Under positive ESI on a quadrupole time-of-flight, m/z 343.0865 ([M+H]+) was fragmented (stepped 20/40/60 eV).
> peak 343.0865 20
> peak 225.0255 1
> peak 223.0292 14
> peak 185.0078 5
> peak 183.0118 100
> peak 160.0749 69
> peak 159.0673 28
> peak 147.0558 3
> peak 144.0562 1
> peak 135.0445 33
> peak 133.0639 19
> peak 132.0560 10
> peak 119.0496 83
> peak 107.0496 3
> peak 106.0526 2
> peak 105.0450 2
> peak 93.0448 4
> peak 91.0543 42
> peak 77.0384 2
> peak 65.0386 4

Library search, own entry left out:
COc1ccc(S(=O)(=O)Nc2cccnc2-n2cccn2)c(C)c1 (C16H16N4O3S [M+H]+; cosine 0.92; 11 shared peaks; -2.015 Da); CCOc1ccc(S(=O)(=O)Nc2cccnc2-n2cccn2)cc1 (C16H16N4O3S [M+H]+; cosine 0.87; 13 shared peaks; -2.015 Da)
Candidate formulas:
C16H14N4O3S (+1.6 ppm), C12H14N4O8 (-5.7 ppm), C10H16ClF5N2O3 (+6.6 ppm), C16H11FN4O4 (+8.2 ppm), C14H19ClF3O2P (+8.5 ppm); 104 CHNOPSFCl formulas within 10 ppm
Give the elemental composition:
C16H14N4O3S
List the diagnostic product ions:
91.0543 = benzyl/tropylium
Connectivity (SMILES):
O=S(=O)(Nc1cccnc1-n1cccn1)c1ccc2c(c1)CCO2
Best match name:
N-[2-(1H-pyrazol-1-yl)pyridin-3-yl]-2,3-dihydro-1-benzofuran-5-sulfonamide
